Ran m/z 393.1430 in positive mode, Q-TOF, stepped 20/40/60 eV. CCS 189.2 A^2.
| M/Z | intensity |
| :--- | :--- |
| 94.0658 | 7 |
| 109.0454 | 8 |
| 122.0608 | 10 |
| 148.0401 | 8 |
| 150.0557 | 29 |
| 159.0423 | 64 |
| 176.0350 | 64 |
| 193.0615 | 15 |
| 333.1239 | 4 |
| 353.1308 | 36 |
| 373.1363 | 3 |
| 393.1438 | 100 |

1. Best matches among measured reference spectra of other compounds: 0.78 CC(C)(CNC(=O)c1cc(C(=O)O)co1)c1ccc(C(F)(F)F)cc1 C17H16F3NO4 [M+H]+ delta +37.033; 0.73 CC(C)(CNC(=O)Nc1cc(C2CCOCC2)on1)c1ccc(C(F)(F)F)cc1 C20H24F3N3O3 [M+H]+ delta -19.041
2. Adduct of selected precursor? [M+H]+
3. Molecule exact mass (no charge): 392.1348
4. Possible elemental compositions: C25H25ClS (-2.1 ppm), C20H19F3N2O3 (+2.4 ppm), C14H24ClF3N2O5 (+8.0 ppm), C18H18F6N2O (+8.6 ppm), C19H27Cl2FO3 (+9.2 ppm); 149 CHNOPSFCl formulas within 10 ppm
5. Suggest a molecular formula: C20H19F3N2O3
6. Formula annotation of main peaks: 373.1363 C20H19F2N2O3+, 353.1308 C20H18FN2O3+, 333.1239 C20H17N2O3+, 193.0615 C9H9N2O3+, 176.0350 C9H6NO3+
7. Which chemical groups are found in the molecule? amide, lactam, benzene ring, trifluoromethyl
8. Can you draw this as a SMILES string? CC(C)(CNC(=O)c1ccc2c(c1)NC(=O)CO2)c1ccc(C(F)(F)F)cc1
9. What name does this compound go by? N-{2-methyl-2-[4-(trifluoromethyl)phenyl]propyl}-3-oxo-3,4-dihydro-2H-1,4-benzoxazine-6-carboxamide
